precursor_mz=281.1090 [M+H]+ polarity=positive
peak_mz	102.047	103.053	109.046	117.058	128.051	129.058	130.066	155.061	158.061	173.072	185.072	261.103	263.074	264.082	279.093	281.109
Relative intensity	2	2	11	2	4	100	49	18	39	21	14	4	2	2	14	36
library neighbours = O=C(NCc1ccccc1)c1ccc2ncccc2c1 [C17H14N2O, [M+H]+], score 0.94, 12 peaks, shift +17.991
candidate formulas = C17H13FN2O (+1.9 ppm), C9H12N8O3 (-5.4 ppm), C12H19F2O3P (-8.1 ppm); 30 CHNOPSFCl formulas within 10 ppm
formula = C17H13FN2O
fragments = 261.103 C17H13N2O+, 185.072 C11H9N2O+, 173.072 C10H9N2O+, 158.061 C10H8NO+, 109.046 C7H6F+
rdbe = 12
groups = amide; benzene ring; pyridine; aryl fluoride
smiles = O=C(NCc1ccc(F)cc1)c1ccc2ncccc2c1
name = N-[(4-fluorophenyl)methyl]quinoline-6-carboxamide
instrument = Bruker timsTOF Pro 2
collision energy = 40 eV
ccs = 173.7
